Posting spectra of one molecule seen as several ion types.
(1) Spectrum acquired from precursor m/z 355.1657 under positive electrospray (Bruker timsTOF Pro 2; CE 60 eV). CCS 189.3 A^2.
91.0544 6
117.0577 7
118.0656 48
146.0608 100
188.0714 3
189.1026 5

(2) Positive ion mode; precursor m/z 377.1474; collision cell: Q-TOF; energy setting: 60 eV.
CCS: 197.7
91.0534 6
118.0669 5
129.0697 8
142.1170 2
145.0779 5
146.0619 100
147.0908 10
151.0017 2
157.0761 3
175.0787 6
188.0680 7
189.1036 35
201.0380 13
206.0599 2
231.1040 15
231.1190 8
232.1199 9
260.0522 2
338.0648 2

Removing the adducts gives 354.1584 from 355.1657 as [M+H]+; 354.1582 from 377.1474 as [M+Na]+.
Question: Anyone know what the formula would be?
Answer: C20H22N2O4
Question: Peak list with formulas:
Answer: from the [M+H]+ precursor, 189.1026 C11H13N2O+, 146.0608 C9H8NO+, 118.0656 C8H8N+, 117.0577 C8H7N+, 91.0544 C7H7+
Question: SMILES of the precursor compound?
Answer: COc1ccccc1OCCNC(=O)c1ccc2c(c1)CCN2C(C)=O
Question: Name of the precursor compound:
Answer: 1-acetyl-N-[2-(2-methoxyphenoxy)ethyl]-2,3-dihydro-1H-indole-5-carboxamide
